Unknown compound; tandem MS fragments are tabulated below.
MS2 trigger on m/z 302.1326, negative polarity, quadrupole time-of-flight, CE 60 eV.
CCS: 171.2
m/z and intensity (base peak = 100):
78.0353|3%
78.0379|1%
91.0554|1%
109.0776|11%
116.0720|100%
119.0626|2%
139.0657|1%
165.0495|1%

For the [M-H]- case the neutral comes to 302.1326 + 1.0073 = 303.1399 Da.
Elemental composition C13H19F2N3O3 (+1.4 ppm, RDBE 5), picked from 28 formulas within 10 ppm.
Explaining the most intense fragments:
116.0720 C5H10NO2-, loss of C8H8F2N2O
109.0776 C6H9N2-, loss of C7H9F2NO3
The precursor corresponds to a C13H19F2N3O3 species with structure Cc1nn(C(F)F)c(C)c1CC(=O)NC(C(=O)O)C(C)C.
